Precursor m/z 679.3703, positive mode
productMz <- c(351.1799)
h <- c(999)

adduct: [2M+Na]+
formula: C18H24N4O2
precursor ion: C36H48N8NaO4+
fragments: 351.1799 C18H24N4NaO2+
instrument: Bruker timsTOF Pro 2
collision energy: stepped 20/40/60 eV
ccs: 243.4
